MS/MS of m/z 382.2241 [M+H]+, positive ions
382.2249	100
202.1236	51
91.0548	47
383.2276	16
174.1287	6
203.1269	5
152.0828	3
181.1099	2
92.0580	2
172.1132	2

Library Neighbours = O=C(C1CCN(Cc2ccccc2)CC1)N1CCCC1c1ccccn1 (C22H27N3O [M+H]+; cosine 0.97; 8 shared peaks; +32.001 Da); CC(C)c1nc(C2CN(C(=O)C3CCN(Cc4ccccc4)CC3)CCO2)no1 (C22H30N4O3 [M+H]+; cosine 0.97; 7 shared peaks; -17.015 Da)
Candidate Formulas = C13H29ClFN9O (+0.2 ppm), C21H27N5O2 (+0.9 ppm), C13H31N7O4S (+2.6 ppm); 35 CHNOPSFCl formulas within 10 ppm
Formula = C21H27N5O2
Fragments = 202.1236 C13H16NO+; 174.1287 C12H16N+; 91.0548 C7H7+
Smiles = Nc1nc(O)cc(C2CCN(C(=O)C3CCN(Cc4ccccc4)CC3)C2)n1
Instrument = Bruker timsTOF Pro 2
Collision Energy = stepped 20/40/60 eV
Ccs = 193.1
